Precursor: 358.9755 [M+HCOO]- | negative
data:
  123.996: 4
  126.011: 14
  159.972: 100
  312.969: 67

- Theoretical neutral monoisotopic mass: 313.9780
- Neutral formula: C13H9Cl3N2O
- Count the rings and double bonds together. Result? 9
- Any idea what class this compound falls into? Halobenzenes
- Suggested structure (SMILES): O=C(Nc1ccc(Cl)cc1)Nc1ccc(Cl)c(Cl)c1
- Which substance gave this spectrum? Triclocarban
- Instrument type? Orbitrap ID-X, MSn scans merged into one pseudo-MS2
- CE: NCE 15/20/40/60 merged
